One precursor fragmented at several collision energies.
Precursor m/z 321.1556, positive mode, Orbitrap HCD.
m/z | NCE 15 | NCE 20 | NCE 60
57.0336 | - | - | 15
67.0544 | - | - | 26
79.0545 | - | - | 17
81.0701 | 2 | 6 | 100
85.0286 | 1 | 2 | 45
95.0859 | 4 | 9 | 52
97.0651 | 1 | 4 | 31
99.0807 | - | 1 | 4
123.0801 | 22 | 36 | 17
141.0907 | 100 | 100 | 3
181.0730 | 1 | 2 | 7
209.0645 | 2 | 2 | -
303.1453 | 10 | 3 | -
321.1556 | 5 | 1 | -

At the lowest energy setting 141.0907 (C8H13O2+) is the base peak; at the highest, 81.0701 (C6H9+) is.
Question: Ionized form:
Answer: [M+H]+
Question: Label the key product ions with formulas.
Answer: 141.0907 C8H13O2+, 123.0801 C8H11O+, 97.0651 C6H9O+, 95.0859 C7H11+, 85.0286 C4H5O2+, 81.0701 C6H9+, 79.0545 C6H7+, 67.0544 C5H7+
Question: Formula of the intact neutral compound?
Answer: C15H20N4O4
Question: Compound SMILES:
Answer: Cn1ncc2c(=O)[nH]c(COC(=O)CCC3CCCCO3)nc21
